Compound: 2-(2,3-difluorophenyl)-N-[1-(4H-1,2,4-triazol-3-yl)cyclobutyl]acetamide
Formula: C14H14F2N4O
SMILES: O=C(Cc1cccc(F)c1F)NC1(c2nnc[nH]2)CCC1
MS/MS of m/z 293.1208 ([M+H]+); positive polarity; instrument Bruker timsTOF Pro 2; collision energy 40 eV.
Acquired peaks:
moz=122.0717, rel_int=100, ann=C6H8N3+ / moz=127.0358, rel_int=22, ann=C7H5F2+ / moz=78.0339, rel_int=16, ann=C5H4N+ / moz=107.0482, rel_int=15 / moz=95.0608, rel_int=15 / moz=120.0558, rel_int=4, ann=C6H6N3+ / moz=82.0399, rel_int=4, ann=C3H4N3+ / moz=110.0713, rel_int=3, ann=C5H8N3+ / moz=80.0495, rel_int=2, ann=C5H6N+
